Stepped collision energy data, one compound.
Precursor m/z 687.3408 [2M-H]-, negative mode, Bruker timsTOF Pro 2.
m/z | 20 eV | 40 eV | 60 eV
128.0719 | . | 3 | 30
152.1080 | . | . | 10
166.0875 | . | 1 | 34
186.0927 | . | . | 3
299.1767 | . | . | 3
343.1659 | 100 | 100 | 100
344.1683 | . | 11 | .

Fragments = 343.1659 C19H23N2O4-; 166.0875 C9H12NO2-; 152.1080 C9H14NO-; 128.0719 C6H10NO2-
Formula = C19H24N2O4
Smiles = C1C(C(=O)N2CCC(C(=O)O)CC2)CC(=O)N1c1cccc(C)c1C
Name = 1-[1-(2,3-dimethylphenyl)-5-oxopyrrolidine-3-carbonyl]piperidine-4-carboxylic acid
